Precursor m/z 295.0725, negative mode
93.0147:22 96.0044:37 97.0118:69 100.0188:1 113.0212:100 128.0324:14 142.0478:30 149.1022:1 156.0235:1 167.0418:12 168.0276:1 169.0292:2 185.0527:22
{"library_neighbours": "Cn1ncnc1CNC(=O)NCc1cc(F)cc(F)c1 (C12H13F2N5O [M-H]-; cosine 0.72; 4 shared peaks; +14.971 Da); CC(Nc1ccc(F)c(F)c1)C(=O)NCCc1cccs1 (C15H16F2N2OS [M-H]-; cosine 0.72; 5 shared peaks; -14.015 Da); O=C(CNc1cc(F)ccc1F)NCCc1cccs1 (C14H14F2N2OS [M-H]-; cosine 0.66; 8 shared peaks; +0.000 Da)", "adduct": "[M-H]-", "candidate_formulas": "C14H14F2N2OS (+1.0 ppm), C11H21ClN2OS2 (+4.7 ppm), C8H17Cl2F3N4 (+5.2 ppm); 50 CHNOPSFCl formulas within 10 ppm", "formula": "C14H14F2N2OS", "name": "2-[(3,5-difluorophenyl)amino]-N-[2-(thiophen-2-yl)ethyl]acetamide", "smiles": "O=C(CNc1cc(F)cc(F)c1)NCCc1cccs1", "instrument": "Bruker timsTOF Pro 2", "collision_energy": "40 eV", "ccs": "169.8"}
